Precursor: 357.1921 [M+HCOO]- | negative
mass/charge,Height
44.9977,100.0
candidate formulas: C17H28O5 (+0.7 ppm), C8H22F2N10O (-2.3 ppm), C18H24N4O (-3.6 ppm), C11H29N4O4P (+4.0 ppm); 12 CHNOPSFCl formulas within 5 ppm
formula: C18H24N4O
smiles: c1cc(-c2ccnn2C)ccc1CCNC(=O)NC1CCCC1
instrument: Orbitrap ID-X
collision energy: merged NCE 15/20/60
